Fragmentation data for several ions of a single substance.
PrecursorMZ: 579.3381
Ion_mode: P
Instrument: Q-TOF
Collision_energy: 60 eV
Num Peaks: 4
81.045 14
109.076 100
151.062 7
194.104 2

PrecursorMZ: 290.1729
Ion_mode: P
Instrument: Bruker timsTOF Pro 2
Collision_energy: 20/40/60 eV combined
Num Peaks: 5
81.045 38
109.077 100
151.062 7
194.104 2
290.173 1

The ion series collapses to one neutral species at 289.1654 from 579.3381 as [2M+H]+, 289.1656 from 290.1729 as [M+H]+.
Give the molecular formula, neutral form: C13H19N7O
Exercise: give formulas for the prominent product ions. from the [M+H]+ precursor, 151.062 C6H7N4O+; 109.077 C6H9N2+; 81.045 C4H5N2+
Assigned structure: CCn1cc(CN(C)C(=O)c2nc3n(n2)CCCN3)cn1
